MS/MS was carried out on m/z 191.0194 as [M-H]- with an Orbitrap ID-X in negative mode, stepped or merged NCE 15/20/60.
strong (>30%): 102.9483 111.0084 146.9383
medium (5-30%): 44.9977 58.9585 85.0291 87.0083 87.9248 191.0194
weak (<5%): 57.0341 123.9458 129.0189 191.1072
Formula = C6H8O7
Smiles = O=C(O)CC(O)(CC(=O)O)C(=O)O
Name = citric acid
Reported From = Caenorhabditis elegans, Aronia melanocarpa, Vaccinium macrocarpon, Punica granatum and 16 more
